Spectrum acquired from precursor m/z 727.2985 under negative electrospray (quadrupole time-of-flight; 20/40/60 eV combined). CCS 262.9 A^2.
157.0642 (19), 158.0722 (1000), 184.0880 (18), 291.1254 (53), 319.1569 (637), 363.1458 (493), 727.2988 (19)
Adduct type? [2M-H]-
Monoisotopic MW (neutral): 364.1535
Elemental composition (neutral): C20H20N4O3
Structure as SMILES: COc1cccc(C(C(=O)O)N2CCn3c(nnc3-c3ccccc3)C2)c1
